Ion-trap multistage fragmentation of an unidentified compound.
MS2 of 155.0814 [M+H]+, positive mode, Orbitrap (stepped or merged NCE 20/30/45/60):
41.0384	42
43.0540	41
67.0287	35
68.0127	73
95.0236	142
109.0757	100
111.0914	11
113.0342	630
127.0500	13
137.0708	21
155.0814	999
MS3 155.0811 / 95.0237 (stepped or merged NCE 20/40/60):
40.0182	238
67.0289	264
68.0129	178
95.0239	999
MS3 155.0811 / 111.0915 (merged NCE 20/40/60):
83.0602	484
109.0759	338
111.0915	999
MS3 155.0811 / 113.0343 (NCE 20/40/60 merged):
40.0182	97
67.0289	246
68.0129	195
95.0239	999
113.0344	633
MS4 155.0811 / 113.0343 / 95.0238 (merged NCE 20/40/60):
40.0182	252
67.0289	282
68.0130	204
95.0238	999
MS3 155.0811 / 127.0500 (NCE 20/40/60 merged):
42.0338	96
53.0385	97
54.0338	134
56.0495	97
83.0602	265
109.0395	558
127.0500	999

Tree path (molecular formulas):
C7H11N2O2+, minus C3H8O gives C4H3N2O+
C7H11N2O2+, minus CO2 gives C6H11N2+
C7H11N2O2+, minus C3H6 gives C4H5N2O2+, minus H2O gives C4H3N2O+
C7H11N2O2+, minus C2H4 gives C5H7N2O2+
Question: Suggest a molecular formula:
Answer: C7H10N2O2
Question: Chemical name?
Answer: 1-isopropyl-1H-imidazole-4-carboxylic acid
Question: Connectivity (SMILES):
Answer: CC(C)n1cnc(C(=O)O)c1
